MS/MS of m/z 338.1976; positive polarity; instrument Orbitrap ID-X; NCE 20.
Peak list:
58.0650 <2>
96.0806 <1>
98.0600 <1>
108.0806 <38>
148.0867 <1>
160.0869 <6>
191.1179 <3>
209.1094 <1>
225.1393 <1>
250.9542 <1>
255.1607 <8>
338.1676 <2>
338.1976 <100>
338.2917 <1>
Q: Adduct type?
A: [M+H]+
Q: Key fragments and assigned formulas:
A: 255.1607 C15H19N4+; 160.0869 C9H10N3+; 108.0806 C7H10N+
Q: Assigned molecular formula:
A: C19H23N5O
Q: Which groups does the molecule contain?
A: tertiary amine, benzene ring, pyrrolidine, imidazole
Q: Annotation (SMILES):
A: Cc1cc(CN2CC3CN(c4nc5ccccc5n4C)CC3C2)no1
